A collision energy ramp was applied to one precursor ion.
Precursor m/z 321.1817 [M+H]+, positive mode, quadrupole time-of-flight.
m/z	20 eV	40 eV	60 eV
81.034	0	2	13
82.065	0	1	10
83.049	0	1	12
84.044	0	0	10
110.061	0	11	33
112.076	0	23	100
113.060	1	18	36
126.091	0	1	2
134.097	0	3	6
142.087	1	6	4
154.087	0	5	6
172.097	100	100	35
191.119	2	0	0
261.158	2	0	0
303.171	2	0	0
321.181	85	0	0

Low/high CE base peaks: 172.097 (C8H14NO3+) / 112.076 (C6H10NO+).
- Fragment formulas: 172.097 C8H14NO3+; 113.060 C6H9O2+; 112.076 C6H10NO+; 110.061 C6H8NO+; 83.049 C5H7O+; 81.034 C5H5O+
- What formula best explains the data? C17H24N2O4
- Translate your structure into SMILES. CCc1cccc(NC(=O)CN2CCC(O)(C(=O)OC)CC2)c1
